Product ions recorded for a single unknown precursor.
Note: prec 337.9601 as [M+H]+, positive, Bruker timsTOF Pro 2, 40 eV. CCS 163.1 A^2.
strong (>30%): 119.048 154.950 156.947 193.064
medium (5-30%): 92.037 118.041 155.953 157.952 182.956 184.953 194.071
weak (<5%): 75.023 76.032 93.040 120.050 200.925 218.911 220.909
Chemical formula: C12H8BrN3O2S
What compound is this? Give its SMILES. N#Cc1ccnc(NS(=O)(=O)c2ccccc2Br)c1
